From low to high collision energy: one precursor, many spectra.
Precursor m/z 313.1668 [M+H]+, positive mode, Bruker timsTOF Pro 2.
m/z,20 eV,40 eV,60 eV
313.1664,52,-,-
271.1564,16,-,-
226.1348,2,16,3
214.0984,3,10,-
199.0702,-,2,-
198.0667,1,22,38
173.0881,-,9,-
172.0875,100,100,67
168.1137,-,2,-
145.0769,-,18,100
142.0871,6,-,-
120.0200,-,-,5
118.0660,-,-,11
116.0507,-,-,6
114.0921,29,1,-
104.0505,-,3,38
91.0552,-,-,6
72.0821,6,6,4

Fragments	271.1564 C15H19N4O+, 226.1348 C14H16N3+, 198.0667 C11H8N3O+, 172.0875 C10H10N3+, 114.0921 C6H12NO+
Formula	C17H20N4O2
Smiles	CCCC(NC(C)=O)C(=O)Nc1cnc(-c2ccccc2)nc1
